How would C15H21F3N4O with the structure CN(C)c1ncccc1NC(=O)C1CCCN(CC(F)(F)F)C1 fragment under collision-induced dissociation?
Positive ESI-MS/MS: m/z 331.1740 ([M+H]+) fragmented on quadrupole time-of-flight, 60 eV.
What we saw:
m/z (Th)	rel_int
76.057	0.05
82.067	0.11
83.012	0.23
83.074	0.06
91.036	0.05
92.032	0.07
93.046	0.03
95.061	0.05
110.022	1.00
112.038	0.25
123.080	0.21
124.038	0.15
126.054	0.44
134.072	0.15
138.054	0.82
138.104	0.09
151.061	0.04
164.069	0.05
166.085	0.93
172.088	0.03
CCS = 170.0
